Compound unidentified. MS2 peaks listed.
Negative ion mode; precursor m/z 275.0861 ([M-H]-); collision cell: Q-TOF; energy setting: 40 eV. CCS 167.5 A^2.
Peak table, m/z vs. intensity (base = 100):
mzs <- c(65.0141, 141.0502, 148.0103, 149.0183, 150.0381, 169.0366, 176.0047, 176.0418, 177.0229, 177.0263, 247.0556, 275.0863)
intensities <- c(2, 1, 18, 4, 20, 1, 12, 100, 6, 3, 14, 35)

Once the [M-H]- adduct is accounted for, M = 275.0861 + 1.0073 = 276.0934 Da.
Entry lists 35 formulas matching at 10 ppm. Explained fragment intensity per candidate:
C8H15F3N2O5 +0.3 ppm, 88%
C14H16N2O2S +0.5 ppm, 96%
C9H17ClN6S +3.6 ppm, 90%
C11H17FN2O3S -3.7 ppm, 90%
C7H13FN8OS +6.0 ppm, 88%
In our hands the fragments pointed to C14H16N2O2S: +0.5 ppm, RDBE 8.
Peak-by-peak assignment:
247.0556 C12H11N2O2S-, loss of ethylene (C2H4)
176.0418 C9H8N2S-, loss of C5H7O2
176.0047 C8H4N2OS-, loss of C6H11O
150.0381 C8H8NS-, loss of C6H7NO2
149.0183 C7H5N2S-, loss of C7H10O2
148.0103 C7H4N2S-, loss of C7H11O2
Annotation: c1(C#N)c(NC(=O)C2CCCO2)sc2c1CCCC2, C14H16N2O2S
